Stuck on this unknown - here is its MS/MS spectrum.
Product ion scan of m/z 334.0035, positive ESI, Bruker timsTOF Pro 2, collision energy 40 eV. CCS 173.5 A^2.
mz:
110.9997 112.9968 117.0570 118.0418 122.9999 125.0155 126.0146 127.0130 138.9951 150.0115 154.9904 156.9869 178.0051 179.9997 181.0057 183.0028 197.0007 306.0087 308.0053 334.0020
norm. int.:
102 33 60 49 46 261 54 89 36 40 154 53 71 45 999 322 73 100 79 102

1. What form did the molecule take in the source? [M+H]+
2. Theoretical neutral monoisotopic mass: 332.9959
3. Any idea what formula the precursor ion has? C16H10Cl2NO3+
4. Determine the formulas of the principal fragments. 306.0087 C15H10Cl2NO2+, 181.0057 C9H6ClO2+, 178.0051 C9H5ClNO+, 138.9951 C7H4ClO+, 125.0155 C7H6Cl+, 110.9997 C6H4Cl+
5. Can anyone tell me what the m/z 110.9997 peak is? C6H4Cl+
6. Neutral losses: CO (carbon monoxide) to 306.0087
7. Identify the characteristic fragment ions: 125.0155 = chlorobenzyl
8. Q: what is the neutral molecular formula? C16H9Cl2NO3
9. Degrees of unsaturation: 12
10. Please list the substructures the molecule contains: amide, benzene ring, aryl chloride
11. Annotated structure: o1c(C(=O)Nc2ccccc2Cl)cc(=O)c2cc(Cl)ccc12
